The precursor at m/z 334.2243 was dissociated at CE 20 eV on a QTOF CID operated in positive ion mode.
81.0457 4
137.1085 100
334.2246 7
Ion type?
[M+H]+
Anyone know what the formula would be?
C17H27N5O2
Q: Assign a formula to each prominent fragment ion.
137.1085 C8H13N2+, 81.0457 C4H5N2+
Please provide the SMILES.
CCn1cc(OC2CN(Cc3cnn(CC(C)C)c3)CC2O)cn1
